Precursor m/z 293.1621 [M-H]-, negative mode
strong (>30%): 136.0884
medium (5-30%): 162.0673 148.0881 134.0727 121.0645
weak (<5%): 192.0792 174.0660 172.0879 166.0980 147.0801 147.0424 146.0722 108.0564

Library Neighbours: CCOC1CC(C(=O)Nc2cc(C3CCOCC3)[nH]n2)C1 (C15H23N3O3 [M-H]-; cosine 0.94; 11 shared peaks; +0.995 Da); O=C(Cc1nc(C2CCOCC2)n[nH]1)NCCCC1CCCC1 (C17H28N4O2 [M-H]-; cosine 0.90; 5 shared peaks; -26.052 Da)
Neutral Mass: 294.1692
Candidate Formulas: C14H22N4O3 (+0.6 ppm), C14H30O2S2 (+2.2 ppm), C13H27ClN2O3 (-5.6 ppm), C14H22F4N2 (-8.6 ppm); 15 CHNOPSFCl formulas within 10 ppm
Formula: C14H22N4O3
Precursor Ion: C14H21N4O3-
Groups: amide, secondary amine, morpholine, pyrazole
Smiles: O=C(CC1COCCN1)Nc1cc(C2CCOCC2)[nH]n1
Name: 2-(morpholin-3-yl)-N-[5-(oxan-4-yl)-1H-pyrazol-3-yl]acetamide
Instrument: Bruker timsTOF Pro 2
Collision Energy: 60 eV
Ccs: 178.0
